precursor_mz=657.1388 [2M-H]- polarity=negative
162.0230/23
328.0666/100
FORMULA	C14H16FNO5S
PRECURSOR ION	C28H31F2N2O10S2-
FRAGMENTS	328.0666 C14H15FNO5S-, 162.0230 C5H8NO3S-
SMILES	O=C(O)C(CNC(=O)C1CCCS1(=O)=O)c1ccc(F)cc1
INSTRUMENT	Bruker timsTOF Pro 2
COLLISION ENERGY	stepped 20/40/60 eV
CCS	244.2
